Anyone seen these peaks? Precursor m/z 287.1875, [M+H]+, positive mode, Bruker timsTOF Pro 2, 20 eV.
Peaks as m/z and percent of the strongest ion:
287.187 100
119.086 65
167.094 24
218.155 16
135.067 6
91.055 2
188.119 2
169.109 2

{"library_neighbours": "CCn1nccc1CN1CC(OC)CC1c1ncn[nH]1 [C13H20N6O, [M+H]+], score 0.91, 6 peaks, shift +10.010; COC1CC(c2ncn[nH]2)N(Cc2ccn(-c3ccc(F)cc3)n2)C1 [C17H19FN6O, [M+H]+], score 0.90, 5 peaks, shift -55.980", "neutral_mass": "286.1794", "formula": "C16H22N4O", "fragments": "218.155 C14H20NO+; 167.094 C7H11N4O+; 135.067 C6H7N4+; 119.086 C9H11+", "diagnostic_ions": "91.055 = benzyl/tropylium", "name": "5-[(2S,4R)-1-[(2-ethylphenyl)methyl]-4-methoxypyrrolidin-2-yl]-1H-1,2,4-triazole", "smiles": "CCc1ccccc1CN1CC(OC)CC1c1ncn[nH]1"}
